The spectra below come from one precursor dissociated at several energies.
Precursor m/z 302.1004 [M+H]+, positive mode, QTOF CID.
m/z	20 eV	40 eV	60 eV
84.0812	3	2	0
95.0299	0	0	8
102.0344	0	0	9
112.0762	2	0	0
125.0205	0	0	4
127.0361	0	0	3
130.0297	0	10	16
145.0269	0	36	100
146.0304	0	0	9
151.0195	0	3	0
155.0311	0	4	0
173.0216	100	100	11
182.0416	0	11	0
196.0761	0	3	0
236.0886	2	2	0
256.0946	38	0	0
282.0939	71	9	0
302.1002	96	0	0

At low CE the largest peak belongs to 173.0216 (C8H4F3O+); by high CE, 145.0269 (C7H4F3+) is largest.
fragments	282.0939 C14H14F2NO3+, 256.0946 C13H13F3NO+, 182.0416 C9H6F2NO+, 173.0216 C8H4F3O+, 145.0269 C7H4F3+
formula	C14H14F3NO3
smiles	c1(C(F)(F)F)ccccc1C(=O)N1CCC(C)(C(=O)O)C1
name	3-methyl-1-[2-(trifluoromethyl)benzoyl]pyrrolidine-3-carboxylic acid
